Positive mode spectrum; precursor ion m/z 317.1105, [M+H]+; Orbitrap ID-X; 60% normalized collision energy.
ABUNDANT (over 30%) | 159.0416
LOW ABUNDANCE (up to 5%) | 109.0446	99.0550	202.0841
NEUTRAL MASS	316.1035
CANDIDATE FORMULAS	C13H26Cl2O2S (+0.5 ppm), C19H18ClFO (+0.6 ppm), C14H15F3N2O3 (-0.8 ppm), C10H21ClN2O7 (-1.6 ppm); 33 CHNOPSFCl formulas within 5 ppm
FORMULA	C14H15F3N2O3
FRAGMENTS	159.0416 C8H6F3+
SMILES	O=C(O)CC1C(=O)NCCN1Cc1cccc(C(F)(F)F)c1
